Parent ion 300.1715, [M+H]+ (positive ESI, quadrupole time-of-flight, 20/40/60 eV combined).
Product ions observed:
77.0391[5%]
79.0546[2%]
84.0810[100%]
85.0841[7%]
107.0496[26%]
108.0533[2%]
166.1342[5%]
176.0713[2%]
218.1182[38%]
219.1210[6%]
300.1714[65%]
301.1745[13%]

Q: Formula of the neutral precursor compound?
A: C17H21N3O2
Q: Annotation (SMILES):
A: Cc1cnn(C2CCCN(C(=O)Cc3cccc(O)c3)C2)c1
